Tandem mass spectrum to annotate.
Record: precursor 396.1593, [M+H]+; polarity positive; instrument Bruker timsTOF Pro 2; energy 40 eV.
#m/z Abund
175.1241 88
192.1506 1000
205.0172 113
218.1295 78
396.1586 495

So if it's [M+H]+, the molecule itself is 396.1593 - 1.0073 = 395.1520 Da.
Taking C21H22ClN5O from the 116 candidates at 10 ppm (+1.9 ppm error, RDBE 13).
Interpretation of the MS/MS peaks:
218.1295 C12H16N3O+, loss of C9H7ClN2
205.0172 C10H6ClN2O+, loss of C11H17N3
Substructure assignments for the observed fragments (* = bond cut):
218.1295 *C(=O)NCC1CCN(c2ccncc2)CC1
205.0172 *C(=O)c1cc(-c2ccccc2Cl)[nH]n1
This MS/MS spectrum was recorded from O=C(NCC1CCN(c2ccncc2)CC1)c1cc(-c2ccccc2Cl)[nH]n1, which has the formula C21H22ClN5O.
